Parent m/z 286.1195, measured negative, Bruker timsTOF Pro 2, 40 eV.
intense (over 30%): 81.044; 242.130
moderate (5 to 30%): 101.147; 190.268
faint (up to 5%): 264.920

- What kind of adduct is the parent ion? [M-H]-
- Elemental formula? C15H17N3O3
- Which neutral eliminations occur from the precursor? CO2 (carbon dioxide) to 242.130
- SMILES: Cc1cccc(C(NC(=O)c2ccnn2C)C(=O)O)c1C
- Name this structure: 2-(2,3-dimethylphenyl)-2-[(1-methyl-1H-pyrazol-5-yl)formamido]acetic acid
